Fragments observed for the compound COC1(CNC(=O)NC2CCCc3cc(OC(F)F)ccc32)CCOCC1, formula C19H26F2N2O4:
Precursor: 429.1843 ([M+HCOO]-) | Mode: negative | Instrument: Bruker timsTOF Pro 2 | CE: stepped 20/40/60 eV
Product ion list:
80.050	2
82.066	4
108.045	3
112.076	3
157.047	23
210.075	3
212.090	3
238.069	10
351.152	28
383.178	100
429.183	54
CCS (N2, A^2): 203.6
